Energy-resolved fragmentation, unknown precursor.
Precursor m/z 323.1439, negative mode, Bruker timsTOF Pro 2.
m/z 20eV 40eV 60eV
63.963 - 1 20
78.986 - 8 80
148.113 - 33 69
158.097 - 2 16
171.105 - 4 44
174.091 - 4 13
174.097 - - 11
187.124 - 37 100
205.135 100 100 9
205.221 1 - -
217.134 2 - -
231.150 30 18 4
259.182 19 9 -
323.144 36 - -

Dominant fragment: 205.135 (C12H17N2O-) at low energy, 187.124 (C12H15N2-) at high energy.
ADDUCT: [M-H]-
FORMULA: C16H24N2O3S
SMILES: Cc1cccc(C(C)C)c1NC(=O)CN1CCS(=O)(=O)CC1
